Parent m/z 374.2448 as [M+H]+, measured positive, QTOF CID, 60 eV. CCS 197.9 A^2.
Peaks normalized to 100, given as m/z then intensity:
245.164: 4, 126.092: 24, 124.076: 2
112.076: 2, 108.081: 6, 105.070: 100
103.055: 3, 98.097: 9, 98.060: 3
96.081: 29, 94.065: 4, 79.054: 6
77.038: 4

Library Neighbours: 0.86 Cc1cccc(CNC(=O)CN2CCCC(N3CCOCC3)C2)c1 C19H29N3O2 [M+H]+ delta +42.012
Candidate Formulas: C21H31N3O3 (+2.6 ppm), C11H29F2N9O3 (+3.7 ppm), C18H35N3O3S (-6.4 ppm); 28 CHNOPSFCl formulas within 10 ppm
Formula: C21H31N3O3
Precursor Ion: C21H32N3O3+
Fragments: 126.092 C7H12NO+, 108.081 C7H10N+, 105.070 C8H9+, 98.097 C6H12N+, 96.081 C6H10N+
Groups: amide, tertiary amine, benzene ring, piperidine, morpholine
Smiles: Cc1ccc(CNC(=O)C2CCN(CCC(=O)N3CCOCC3)CC2)cc1
